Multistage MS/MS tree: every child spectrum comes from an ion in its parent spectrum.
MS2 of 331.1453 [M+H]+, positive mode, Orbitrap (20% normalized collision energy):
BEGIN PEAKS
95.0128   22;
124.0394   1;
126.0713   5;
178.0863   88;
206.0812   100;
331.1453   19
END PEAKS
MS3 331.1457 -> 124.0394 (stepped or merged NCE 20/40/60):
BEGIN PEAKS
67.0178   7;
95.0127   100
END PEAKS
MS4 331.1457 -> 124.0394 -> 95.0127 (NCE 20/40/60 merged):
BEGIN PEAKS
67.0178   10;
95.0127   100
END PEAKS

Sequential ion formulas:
C18H20FN2O3+ -(C12H14FNO)-> C6H6NO2+ -(CH3N)-> C5H3O2+
FORMULA: C18H19FN2O3
SMILES: CN(C(=O)C1CCN(C(=O)c2ccoc2)CC1)c1ccccc1F
